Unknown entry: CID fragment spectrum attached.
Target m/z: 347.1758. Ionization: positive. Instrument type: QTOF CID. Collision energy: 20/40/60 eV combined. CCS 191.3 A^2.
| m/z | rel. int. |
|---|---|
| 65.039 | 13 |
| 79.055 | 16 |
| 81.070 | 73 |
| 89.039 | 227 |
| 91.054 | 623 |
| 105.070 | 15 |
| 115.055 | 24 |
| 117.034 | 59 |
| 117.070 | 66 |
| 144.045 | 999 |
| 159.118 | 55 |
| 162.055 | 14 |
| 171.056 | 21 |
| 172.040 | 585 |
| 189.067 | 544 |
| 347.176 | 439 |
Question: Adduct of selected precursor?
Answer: [M+H]+
Question: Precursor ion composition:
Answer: C22H23N2O2+
Question: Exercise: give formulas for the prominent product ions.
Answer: 189.067 C10H9N2O2+; 172.040 C10H6NO2+; 144.045 C9H6NO+; 91.054 C7H7+; 89.039 C7H5+
Question: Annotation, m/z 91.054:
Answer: C7H7+
Question: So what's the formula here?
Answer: C22H22N2O2
Question: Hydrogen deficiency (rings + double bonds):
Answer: 13
Question: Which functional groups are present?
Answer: amide, benzene ring, pyridine
Question: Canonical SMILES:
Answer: O=C(NC1CCCC(c2ccccc2)C1)c1cc2ccccc2c(=O)[nH]1
